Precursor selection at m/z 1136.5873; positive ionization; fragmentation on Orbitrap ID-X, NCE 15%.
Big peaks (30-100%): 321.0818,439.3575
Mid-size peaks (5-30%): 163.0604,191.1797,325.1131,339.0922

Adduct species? [M+NH4]+. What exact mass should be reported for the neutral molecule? 1118.5509. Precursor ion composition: C54H90NO24+. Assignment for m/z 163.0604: C6H11O5+. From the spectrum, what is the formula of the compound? C54H86O24. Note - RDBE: 12. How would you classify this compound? Prenol lipids / Terpene glycosides. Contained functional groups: carboxylic acid; ester; alcohol; glycoside. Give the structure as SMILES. CC1(C)CCC2(C(=O)OC3OC(CO)C(O)C(O)C3O)CCC3(C)C(=CCC4C5(C)CCC(OC6OC(C(=O)O)C(OC7OC(CO)C(O)C(O)C7O)C(O)C6OC6OC(CO)C(O)C(O)C6O)C(C)(C)C5CCC43C)C2C1.
